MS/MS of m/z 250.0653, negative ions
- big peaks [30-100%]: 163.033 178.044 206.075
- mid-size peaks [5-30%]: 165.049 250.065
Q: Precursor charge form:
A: [M-H]-
Q: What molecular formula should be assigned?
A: C11H13N3O2S
Q: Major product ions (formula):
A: 206.075 C10H12N3S-, 178.044 C8H8N3S-, 165.049 C8H9N2S-, 163.033 C8H7N2S-
Q: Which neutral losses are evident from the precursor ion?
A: CO2 (carbon dioxide) to 206.075
Q: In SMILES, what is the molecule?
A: n1cnc2sc(C)c(C)c2c1NC(C)C(=O)O
Q: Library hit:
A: 2-(5,6-Dimethyl-thieno[2,3-d]pyrimidin-4-ylamino)-propionic acid
Q: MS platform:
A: Orbitrap ID-X
Q: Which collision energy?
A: NCE 30
